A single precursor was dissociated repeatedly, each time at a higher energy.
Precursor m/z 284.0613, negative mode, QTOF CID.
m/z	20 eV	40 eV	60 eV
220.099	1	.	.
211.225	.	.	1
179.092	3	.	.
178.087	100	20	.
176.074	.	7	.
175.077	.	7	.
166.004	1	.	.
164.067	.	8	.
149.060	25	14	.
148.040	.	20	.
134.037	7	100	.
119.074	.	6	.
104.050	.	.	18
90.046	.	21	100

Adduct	[M-H]-
Fragments	134.037 C8H6O2-; 90.046 C7H6-
Formula	C12H15NO5S
Smiles	C(C)NC(=O)CS(=O)(=O)c1ccc(C(=O)OC)cc1
